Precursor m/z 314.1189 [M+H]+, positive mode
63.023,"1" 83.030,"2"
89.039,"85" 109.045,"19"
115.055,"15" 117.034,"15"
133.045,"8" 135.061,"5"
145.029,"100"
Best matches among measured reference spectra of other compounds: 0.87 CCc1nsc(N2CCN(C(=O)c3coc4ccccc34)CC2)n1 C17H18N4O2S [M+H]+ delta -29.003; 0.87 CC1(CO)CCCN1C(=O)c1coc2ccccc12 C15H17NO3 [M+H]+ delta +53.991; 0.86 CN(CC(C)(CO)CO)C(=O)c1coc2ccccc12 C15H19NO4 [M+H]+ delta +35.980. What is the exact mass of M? 313.1114. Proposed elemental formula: C18H16FNO3. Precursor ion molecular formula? C18H17FNO3+. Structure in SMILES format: o1cc(C(=O)NCC(CO)c2ccc(F)cc2)c2ccccc12. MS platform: Bruker timsTOF Pro 2. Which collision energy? 60 eV. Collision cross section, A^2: 171.3.
